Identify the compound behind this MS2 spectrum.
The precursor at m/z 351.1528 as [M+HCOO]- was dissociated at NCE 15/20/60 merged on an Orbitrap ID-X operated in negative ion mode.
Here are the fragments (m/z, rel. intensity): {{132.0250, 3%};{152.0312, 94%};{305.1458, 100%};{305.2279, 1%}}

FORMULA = C17H20F2N2O
SMILES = CC1(C)CCC(NC(=O)c2cc3c(F)cc(F)cc3[nH]2)CC1
